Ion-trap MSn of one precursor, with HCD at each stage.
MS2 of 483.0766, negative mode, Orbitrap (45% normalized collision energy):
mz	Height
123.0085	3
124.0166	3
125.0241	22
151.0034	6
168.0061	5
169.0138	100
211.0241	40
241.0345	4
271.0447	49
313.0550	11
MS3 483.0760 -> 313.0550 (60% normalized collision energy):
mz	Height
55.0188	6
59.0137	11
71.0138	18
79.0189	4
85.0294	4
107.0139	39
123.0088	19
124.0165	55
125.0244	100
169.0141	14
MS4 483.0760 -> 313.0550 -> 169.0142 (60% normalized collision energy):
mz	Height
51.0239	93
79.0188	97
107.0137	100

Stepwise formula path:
C20H19O14- -(C7H6O5)-> C13H13O9- -(C6H8O4)-> C7H5O5-
Question: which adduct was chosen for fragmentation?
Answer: [M-H]-
Question: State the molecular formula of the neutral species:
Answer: C20H20O14
Question: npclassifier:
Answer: Shikimates and Phenylpropanoids / Phenolic acids (C6-C1)
Question: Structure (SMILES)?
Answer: O=C(OCC1OC(OC(=O)c2cc(O)c(O)c(O)c2)C(O)C(O)C1O)c1cc(O)c(O)c(O)c1
